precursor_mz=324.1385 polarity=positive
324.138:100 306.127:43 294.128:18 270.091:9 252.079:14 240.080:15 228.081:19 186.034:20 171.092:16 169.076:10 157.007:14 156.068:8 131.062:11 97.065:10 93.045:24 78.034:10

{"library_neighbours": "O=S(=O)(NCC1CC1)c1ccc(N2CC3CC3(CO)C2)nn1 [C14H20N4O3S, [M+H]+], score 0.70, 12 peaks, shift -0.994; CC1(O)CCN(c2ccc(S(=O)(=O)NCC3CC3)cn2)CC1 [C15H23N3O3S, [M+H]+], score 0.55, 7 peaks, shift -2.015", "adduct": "[M+H]+", "neutral_mass": "323.1304", "formula": "C15H21N3O3S", "fragments": "306.127 C15H20N3O2S+; 228.081 C9H14N3O2S+; 93.045 C5H5N2+", "smiles": "O=S(=O)(NCC1CC1)c1cccnc1N1CC2CC2(CO)C1", "instrument": "Bruker timsTOF Pro 2", "collision_energy": "stepped 20/40/60 eV", "ccs": "176.4"}
